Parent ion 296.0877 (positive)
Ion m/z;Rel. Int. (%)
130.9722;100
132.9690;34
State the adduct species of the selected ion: [M+H-H2O]+
From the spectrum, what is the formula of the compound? C15H20ClNO2S
Groups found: amide; alcohol; thiophene; aryl chloride
Give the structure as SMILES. CN(Cc1ccc(Cl)s1)C(=O)CC1CC(O)C12CCC2
MS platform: Bruker timsTOF Pro 2
CE: 40 eV
CCS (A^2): 167.2
